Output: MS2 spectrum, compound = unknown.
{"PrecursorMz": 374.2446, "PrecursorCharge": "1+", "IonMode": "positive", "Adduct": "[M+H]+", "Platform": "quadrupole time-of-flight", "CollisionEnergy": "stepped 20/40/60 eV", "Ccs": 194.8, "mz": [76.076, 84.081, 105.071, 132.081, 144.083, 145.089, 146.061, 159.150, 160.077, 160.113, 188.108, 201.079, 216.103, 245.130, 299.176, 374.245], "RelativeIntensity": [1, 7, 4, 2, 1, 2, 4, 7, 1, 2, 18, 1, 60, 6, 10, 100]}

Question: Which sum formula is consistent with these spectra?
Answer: C21H31N3O3
Question: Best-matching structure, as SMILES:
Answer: Cc1ccc(N2CCC(C(=O)N3CCC(OCCCN)CC3)C2=O)cc1C
Question: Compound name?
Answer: 3-[4-(3-aminopropoxy)piperidine-1-carbonyl]-1-(3,4-dimethylphenyl)pyrrolidin-2-one
